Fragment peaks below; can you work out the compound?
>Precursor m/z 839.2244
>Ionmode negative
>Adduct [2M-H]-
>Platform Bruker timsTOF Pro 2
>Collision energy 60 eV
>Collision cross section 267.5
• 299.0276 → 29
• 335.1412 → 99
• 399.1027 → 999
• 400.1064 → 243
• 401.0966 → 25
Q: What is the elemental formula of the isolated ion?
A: C40H41F2N4O10S2-
Q: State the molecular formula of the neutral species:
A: C20H21FN2O5S
Q: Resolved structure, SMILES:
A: COC(=O)c1ccc(F)c(NC(=O)c2cccc(S(=O)(=O)NC3CCCC3)c2)c1
